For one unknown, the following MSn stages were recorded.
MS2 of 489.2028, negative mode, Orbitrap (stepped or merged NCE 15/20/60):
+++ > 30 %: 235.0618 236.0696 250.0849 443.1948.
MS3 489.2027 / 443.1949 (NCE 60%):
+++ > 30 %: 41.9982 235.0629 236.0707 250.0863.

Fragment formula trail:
C28H29N2O6-, minus CH2O2 gives C27H27N2O4-
ADDUCT	[M+HCOO]-
FORMULA	C27H28N2O4
SMILES	c1cc(OCC)c(OC)cc1C(CNC(=O)c1ccccc1OC)c1c[nH]c2ccccc12
